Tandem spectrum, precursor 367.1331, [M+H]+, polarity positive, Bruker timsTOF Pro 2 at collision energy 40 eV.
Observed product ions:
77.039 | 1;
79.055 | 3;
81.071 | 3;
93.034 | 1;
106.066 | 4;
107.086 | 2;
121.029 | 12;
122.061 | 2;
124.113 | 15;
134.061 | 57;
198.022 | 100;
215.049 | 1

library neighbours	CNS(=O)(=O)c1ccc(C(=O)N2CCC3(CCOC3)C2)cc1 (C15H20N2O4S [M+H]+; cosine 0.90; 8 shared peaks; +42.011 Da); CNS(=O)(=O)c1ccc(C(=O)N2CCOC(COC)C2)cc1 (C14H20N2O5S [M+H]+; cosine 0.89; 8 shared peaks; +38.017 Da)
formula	C17H22N2O5S
smiles	CNS(=O)(=O)c1ccc(C(=O)N2C(C(=O)O)CC3CCCCC32)cc1
